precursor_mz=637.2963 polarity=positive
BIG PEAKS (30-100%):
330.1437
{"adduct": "[2M+Na]+", "formula": "C15H21N3O4", "precursor_ion": "C30H42N6NaO8+", "instrument": "Bruker timsTOF Pro 2", "collision_energy": "20 eV", "ccs": "245.4"}
